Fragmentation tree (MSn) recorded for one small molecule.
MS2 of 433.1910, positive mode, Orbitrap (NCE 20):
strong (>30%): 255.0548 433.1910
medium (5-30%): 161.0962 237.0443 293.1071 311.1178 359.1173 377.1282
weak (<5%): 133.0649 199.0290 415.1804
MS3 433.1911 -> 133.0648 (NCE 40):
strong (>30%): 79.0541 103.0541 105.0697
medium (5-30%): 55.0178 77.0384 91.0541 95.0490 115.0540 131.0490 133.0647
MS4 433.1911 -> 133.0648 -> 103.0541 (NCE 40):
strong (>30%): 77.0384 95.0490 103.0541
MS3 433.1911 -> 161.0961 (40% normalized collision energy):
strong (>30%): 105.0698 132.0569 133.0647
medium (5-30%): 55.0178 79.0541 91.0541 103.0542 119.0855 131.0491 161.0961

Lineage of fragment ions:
C21H29N4O4S+ -(C12H20N4O3S)-> C9H9O+ -(CH2O)-> C8H7+
C21H29N4O4S+ -(C10H16N4O3S)-> C11H13O+
Question: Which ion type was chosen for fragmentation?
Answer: [M+H]+
Question: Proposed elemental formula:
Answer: C21H28N4O4S
Question: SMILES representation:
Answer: CCc1ccc(OCC(O)Cn2c(SC(C)CC)nc3c2c(=O)[nH]c(=O)n3C)cc1
